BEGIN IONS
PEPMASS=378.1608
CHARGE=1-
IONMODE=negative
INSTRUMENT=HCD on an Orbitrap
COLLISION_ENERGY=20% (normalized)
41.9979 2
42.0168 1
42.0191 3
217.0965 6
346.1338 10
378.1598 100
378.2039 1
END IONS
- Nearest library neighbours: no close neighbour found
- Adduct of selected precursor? [M-H]-
- Provide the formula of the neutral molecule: C22H22FN3O2
- Which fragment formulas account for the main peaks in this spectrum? 346.1338 C21H17FN3O-; 217.0965 C12H13N2O2-
- Chemical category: Organoheterocyclic compounds > Indoles and derivatives > Indolecarboxylic acids and derivatives
- Molecular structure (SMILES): COCCn1cc(C(=O)NCCc2c[nH]c3ccc(F)cc23)c2ccccc21
